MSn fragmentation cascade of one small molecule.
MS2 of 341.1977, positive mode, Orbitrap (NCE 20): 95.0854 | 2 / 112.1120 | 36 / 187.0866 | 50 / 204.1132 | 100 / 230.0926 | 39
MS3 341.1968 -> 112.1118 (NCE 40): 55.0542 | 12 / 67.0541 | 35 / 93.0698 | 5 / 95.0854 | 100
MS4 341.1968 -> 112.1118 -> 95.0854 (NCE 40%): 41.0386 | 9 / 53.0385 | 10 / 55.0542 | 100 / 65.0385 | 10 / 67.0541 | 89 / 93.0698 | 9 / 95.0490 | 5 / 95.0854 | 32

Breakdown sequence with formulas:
C19H25N4O2+ -(C12H11N3O2)-> C7H14N+ -(H3N)-> C7H11+
Question: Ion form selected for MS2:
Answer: [M+H]+
Question: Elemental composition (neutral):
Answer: C19H24N4O2
Question: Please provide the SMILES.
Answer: CC(Cn1ncc2ccccc2c1=O)NC(=O)NC1CC2CCC1C2
